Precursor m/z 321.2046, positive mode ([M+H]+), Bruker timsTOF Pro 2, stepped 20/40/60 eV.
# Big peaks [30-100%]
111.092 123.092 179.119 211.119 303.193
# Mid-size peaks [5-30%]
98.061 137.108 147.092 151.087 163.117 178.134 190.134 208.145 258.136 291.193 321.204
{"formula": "C15H24N6O2", "smiles": "Cc1nn(C)c(C)c1C1OCCC1NCc1nc(N(C)C)no1"}
